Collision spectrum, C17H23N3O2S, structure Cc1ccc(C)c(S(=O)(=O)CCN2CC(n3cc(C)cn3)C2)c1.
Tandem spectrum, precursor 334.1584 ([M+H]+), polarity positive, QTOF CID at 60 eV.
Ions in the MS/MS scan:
strong: m/z 77.0391, 83.0608, 95.0610, 105.0702, 121.0766
medium: m/z 79.0546, 80.0504, 82.0656, 91.0550, 94.0654, 97.0760, 103.0544, 107.0605, 109.0763, 119.0861
weak: m/z 68.0499
Ion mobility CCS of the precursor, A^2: 183.2
